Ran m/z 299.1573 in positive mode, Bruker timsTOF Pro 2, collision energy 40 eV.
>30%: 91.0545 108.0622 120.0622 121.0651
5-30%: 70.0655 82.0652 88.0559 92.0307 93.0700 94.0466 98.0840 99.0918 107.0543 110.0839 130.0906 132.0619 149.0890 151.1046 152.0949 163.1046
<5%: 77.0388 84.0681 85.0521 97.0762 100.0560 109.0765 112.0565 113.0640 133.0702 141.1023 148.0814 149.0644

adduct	[M+H]+
formula	C15H20F2N2O2
smiles	Cc1ccccc1OCC(=O)N1CCN(CC(F)F)CC1
